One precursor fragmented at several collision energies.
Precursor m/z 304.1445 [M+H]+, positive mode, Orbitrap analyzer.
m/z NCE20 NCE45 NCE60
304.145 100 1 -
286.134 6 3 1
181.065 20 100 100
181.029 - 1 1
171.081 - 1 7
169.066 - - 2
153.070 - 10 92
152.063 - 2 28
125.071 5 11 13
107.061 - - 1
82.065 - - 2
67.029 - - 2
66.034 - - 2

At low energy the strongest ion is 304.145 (C19H18N3O+), but at high energy 181.065 (C13H9O+) outgrows it.
- Composition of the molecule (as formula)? C19H17N3O
- What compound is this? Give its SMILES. Cc1cc(C)nc(NC(=O)c2ccc(-c3ccccc3)cc2)n1
- Any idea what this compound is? N-(4,6-dimethyl-2-pyrimidinyl)[1,1'-biphenyl]-4-carboxamide
